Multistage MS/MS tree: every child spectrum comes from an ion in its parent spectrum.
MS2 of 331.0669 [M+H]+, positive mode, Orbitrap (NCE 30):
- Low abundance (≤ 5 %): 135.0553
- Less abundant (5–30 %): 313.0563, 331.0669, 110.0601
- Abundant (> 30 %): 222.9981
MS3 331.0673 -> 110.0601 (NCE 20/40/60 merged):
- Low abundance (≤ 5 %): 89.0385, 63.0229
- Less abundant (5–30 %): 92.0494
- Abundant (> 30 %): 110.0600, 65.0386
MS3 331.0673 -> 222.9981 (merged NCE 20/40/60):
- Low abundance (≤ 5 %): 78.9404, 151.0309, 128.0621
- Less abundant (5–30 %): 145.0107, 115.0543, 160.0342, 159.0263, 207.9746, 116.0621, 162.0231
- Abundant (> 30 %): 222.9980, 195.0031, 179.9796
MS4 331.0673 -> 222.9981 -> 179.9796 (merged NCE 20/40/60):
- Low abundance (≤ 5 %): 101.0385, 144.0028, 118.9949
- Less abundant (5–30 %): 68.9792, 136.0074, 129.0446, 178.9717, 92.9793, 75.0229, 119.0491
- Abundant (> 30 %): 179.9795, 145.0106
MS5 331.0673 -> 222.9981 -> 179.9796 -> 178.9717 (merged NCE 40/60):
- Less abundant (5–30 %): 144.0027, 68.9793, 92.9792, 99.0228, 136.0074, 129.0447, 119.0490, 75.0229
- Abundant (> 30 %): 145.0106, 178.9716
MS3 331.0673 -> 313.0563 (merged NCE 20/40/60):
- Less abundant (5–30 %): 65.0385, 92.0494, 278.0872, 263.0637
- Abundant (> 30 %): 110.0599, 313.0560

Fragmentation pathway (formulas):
C17H16ClN2OS+ -(C6H8N2)-> C11H8ClOS+ -(C2H3O)-> C9H5ClS+ -(H)-> C9H4ClS+
C17H16ClN2OS+ -(H2O)-> C17H14ClN2S+
Q: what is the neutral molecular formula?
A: C17H15ClN2OS
Q: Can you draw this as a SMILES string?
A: CCc1ccc2c(Cl)c(C(=O)NCc3ccccn3)sc2c1
